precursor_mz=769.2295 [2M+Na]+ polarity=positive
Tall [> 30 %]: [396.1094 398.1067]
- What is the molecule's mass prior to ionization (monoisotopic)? 373.1193
- Composition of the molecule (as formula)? C19H20ClN3O3
- Instrument: Bruker timsTOF Pro 2
- Collision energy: 20 eV
- CCS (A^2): 265.2
